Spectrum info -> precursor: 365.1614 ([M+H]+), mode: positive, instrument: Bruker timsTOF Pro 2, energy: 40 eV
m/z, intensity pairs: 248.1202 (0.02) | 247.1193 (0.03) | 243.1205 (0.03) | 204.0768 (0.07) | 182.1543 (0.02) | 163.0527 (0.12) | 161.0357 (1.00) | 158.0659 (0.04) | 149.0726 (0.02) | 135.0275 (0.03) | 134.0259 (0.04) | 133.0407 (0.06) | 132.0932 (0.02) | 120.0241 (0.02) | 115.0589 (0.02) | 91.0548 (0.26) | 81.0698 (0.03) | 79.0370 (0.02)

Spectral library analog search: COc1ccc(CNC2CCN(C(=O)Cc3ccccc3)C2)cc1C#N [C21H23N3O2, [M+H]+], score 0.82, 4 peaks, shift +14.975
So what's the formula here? C20H20N4O3
Note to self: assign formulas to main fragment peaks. 204.0768 C10H10N3O2+; 161.0357 C8H5N2O2+; 133.0407 C7H5N2O+; 91.0548 C7H7+
Propose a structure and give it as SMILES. C(=O)(Cc1ccccc1)N1CCN(C(=O)c2cnc3onc(C)c3c2)CC1
